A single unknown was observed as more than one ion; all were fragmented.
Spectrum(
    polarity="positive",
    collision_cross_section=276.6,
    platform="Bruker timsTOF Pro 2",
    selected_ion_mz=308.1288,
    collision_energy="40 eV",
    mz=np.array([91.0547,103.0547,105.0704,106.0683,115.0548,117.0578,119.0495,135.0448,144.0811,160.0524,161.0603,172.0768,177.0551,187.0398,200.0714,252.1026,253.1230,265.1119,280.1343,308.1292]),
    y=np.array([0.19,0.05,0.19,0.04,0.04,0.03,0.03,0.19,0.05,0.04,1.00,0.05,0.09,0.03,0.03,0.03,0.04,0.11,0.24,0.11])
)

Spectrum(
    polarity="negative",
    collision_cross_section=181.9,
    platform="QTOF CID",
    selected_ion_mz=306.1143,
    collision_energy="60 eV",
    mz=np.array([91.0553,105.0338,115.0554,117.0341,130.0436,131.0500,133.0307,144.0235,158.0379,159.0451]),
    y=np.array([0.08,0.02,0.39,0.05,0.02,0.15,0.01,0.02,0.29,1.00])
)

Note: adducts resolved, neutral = 307.1215 from 308.1288 as [M+H]+, 307.1216 from 306.1143 as [M-H]-.
{"formula": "C19H17NO3", "fragments": "from the [M+H]+ precursor, 280.1343 C18H18NO2+; 265.1119 C17H15NO2+; 161.0603 C10H9O2+; 105.0704 C8H9+; 91.0547 C7H7+", "smiles": "CCc1ccc(NC(=O)c2cc(=O)c3cc(C)ccc3o2)cc1"}
